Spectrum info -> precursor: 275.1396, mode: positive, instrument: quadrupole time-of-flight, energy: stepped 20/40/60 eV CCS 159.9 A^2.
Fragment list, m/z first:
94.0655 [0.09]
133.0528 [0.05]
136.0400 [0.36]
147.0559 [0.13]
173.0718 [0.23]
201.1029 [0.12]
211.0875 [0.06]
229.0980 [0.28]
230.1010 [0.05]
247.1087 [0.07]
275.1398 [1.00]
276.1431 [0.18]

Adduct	[M+H]+
Fragments	229.0980 C13H13N2O2+, 173.0718 C10H9N2O+, 147.0559 C8H7N2O+
Neutral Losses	C2H6O (ethanol) to 229.0980
Formula	C15H18N2O3
Groups	ester, aniline nitrogen, benzene ring, piperidine
Smiles	CCOC(=O)C1CCCN(c2nc3ccccc3o2)C1
